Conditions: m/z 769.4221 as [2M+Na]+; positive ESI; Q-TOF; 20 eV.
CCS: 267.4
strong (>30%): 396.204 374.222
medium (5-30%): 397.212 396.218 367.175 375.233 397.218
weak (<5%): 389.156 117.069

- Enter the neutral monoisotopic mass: 373.2154
- What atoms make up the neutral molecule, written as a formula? C24H27N3O
- Main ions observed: 396.204 C24H27N3NaO+, 367.175 C23H24N2NaO+
- Proposed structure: Cc1ccc(CN(C(=O)NCc2cccn2C)C2CCc3ccccc32)cc1
- Identity: 1-(2,3-dihydro-1H-inden-1-yl)-3-[(1-methyl-1H-pyrrol-2-yl)methyl]-1-[(4-methylphenyl)methyl]urea
